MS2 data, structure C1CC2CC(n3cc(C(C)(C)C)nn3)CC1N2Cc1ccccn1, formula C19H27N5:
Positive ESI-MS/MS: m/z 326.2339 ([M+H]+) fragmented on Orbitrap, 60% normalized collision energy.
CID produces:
<67.0542, 31>; <68.0494, 18>; <80.0495, 16>; <93.0574, 24>; <93.0699, 9>; <94.0652, 24>; <95.0856, 6>; <107.0605, 14>; <108.0809, 19>; <109.0761, 7>; <109.0887, 22>; <110.0601, 42>; <119.0605, 6>; <121.0762, 5>; <130.0653, 6>; <132.0809, 5>; <147.0919, 8>; <159.0919, 37>; <184.1125, 6>; <201.1390, 100>
